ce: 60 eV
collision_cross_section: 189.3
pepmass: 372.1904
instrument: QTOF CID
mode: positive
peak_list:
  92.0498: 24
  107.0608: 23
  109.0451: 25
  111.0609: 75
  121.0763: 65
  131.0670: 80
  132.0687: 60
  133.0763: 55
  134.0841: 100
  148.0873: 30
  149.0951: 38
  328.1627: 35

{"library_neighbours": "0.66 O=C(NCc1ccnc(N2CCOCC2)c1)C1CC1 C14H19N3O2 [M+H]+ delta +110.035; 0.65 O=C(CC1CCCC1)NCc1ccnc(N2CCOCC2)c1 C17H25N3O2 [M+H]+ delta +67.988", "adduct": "[M+H]+", "formula": "C18H24F3N3O2", "fragments": "134.0841 C8H10N2+; 132.0687 C8H8N2+; 131.0670 C7H9F2+; 121.0763 C7H9N2+; 111.0609 C7H8F+", "groups": "amide, pyridine, morpholine, trifluoromethyl", "smiles": "O=C(NCc1ccnc(N2CCOCC2)c1)C1CCCC(C(F)(F)F)C1"}
